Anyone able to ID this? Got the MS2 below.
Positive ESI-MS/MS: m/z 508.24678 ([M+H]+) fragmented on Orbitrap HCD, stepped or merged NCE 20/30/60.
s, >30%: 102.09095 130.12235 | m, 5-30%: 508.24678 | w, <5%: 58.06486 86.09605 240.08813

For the [M+H]+ case the neutral comes to 508.24678 - 1.0073 = 507.2395 Da.
Taking C26H30FN7O3 from the 113 candidates at 5 ppm (+0.2 ppm error, RDBE 15).
Peak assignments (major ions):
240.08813 C12H10N5O+, loss of C14H21FN2O2
130.12235 C7H16NO+, loss of C19H15FN6O2
102.09095 C5H12NO+, loss of C21H19FN6O2
58.06486 C3H8N+, loss of C23H23FN6O3
Substructures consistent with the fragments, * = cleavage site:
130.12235 *CCCN(CC)CCO
102.09095 *CN(CC)CCO
The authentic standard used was barasertib-HQPA, C26H30FN7O3, SMILES CCN(CCO)CCCOc1ccc2c(Nc3cc(CC(=O)Nc4cccc(F)c4)[nH]n3)ncnc2c1.
What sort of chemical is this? Organoheterocyclic compounds > Diazanaphthalenes > Benzodiazines
